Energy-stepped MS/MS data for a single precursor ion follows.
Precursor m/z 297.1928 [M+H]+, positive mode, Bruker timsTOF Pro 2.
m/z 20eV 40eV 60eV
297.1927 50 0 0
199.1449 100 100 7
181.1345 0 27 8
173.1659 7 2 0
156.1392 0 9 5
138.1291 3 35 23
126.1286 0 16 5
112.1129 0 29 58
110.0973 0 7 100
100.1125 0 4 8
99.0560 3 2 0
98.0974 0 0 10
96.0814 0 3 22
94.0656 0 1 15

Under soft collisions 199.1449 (C10H19N2O2+) leads; under hard collisions 110.0973 (C7H12N+) leads.
1. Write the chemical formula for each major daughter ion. 199.1449 C10H19N2O2+; 181.1345 C10H17N2O+; 138.1291 C9H16N+; 126.1286 C8H16N+; 112.1129 C7H14N+; 110.0973 C7H12N+; 96.0814 C6H10N+; 94.0656 C6H8N+
2. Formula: C14H24N4O3
3. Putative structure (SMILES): Cc1cc(NC(=O)NCC(O)CN2CCC(C)CC2)on1
4. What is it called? 1-[2-hydroxy-3-(4-methylpiperidin-1-yl)propyl]-3-(3-methyl-1,2-oxazol-5-yl)urea
